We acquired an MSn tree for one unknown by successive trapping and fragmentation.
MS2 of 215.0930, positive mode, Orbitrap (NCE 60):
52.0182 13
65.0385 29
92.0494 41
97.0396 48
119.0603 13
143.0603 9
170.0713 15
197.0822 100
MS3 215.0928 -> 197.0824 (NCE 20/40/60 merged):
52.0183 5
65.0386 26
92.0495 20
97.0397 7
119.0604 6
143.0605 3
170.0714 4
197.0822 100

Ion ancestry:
C11H11N4O+ -(H2O)-> C11H9N4+
Precursor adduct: [M+H]+. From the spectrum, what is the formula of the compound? C11H10N4O. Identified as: BG45. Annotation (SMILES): Nc1ccccc1NC(=O)c1cnccn1.
